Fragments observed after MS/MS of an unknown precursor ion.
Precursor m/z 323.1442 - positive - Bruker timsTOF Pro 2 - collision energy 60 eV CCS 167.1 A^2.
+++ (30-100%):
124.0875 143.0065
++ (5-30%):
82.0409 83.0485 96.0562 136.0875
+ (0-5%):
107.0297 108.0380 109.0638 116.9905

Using [M+H]+, the arithmetic 323.1442 - 1.0073 gives 322.1369 Da for M.
Taking C16H20ClFN4 from the 42 candidates at 10 ppm (+2.7 ppm error, RDBE 8).
Here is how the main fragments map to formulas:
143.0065 C7H5ClF+, loss of C9H16N4
136.0875 C7H10N3+, loss of C9H11ClFN
124.0875 C6H10N3+, loss of C10H11ClFN
109.0638 C5H7N3+, loss of C11H14ClFN
96.0562 C4H6N3+, loss of C12H15ClFN
83.0485 C3H5N3+, loss of C13H16ClFN
82.0409 C3H4N3+, loss of C13H17ClFN
Each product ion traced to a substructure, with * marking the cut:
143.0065 *C(*)c1cccc(Cl)c1F
136.0875 *Cc1nnc2n1CCCC2
124.0875 *c1nnc2n1CCCC2
The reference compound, Fc1c(Cl)cccc1C(CC)NCc1nnc2n1CCCC2, has the formula C16H20ClFN4.
Some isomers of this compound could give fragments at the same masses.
